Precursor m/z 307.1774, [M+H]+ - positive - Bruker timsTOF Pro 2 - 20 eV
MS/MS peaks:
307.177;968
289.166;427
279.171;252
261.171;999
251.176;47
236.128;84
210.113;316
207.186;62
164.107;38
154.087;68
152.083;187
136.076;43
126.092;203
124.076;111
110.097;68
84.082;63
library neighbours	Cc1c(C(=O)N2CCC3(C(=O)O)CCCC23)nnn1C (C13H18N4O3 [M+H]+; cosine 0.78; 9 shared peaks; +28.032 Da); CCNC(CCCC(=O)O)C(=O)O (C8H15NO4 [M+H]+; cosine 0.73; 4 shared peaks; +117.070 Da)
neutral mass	306.1692
candidate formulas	C14H27ClN2O3 (-2.9 ppm), C15H22N4O3 (+3.0 ppm), C13H19FN8 (-5.1 ppm), C15H22F4N2 (-5.8 ppm), C15H25ClF2N2 (+8.8 ppm); 16 CHNOPSFCl formulas within 10 ppm
formula	C15H22N4O3
smiles	CCc1c(C(=O)N2CCC3(C(=O)O)CCCC23)nnn1CC
name	rac-(3aR,6aS)-1-(1,5-diethyl-1H-1,2,3-triazole-4-carbonyl)-octahydrocyclopenta[b]pyrrole-3a-carboxylic acid
